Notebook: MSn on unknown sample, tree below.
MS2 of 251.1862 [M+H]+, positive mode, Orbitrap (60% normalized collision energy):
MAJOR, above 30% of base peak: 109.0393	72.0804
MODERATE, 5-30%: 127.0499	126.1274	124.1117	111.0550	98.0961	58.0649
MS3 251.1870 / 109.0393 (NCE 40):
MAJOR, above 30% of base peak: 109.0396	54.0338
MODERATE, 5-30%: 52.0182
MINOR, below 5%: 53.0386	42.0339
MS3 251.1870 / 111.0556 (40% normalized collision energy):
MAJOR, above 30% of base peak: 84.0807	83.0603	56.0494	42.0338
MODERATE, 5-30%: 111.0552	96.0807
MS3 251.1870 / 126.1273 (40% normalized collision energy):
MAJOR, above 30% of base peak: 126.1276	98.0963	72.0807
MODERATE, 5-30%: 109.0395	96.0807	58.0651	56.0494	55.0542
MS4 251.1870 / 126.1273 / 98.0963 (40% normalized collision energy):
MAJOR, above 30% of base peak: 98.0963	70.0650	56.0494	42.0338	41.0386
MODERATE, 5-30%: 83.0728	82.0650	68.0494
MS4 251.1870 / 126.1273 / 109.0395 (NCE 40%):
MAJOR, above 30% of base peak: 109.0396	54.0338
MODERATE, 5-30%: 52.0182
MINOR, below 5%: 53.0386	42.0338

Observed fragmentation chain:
C13H23N4O+, minus C8H18N2 gives C5H5N2O+
C13H23N4O+, minus C8H16N2 gives C5H7N2O+
C13H23N4O+, minus C5H7N3O gives C8H16N+, minus C2H4 gives C6H12N+
Formula: C13H22N4O
Smiles: CCN1CCCC(CNC(=O)c2ccn(C)n2)C1
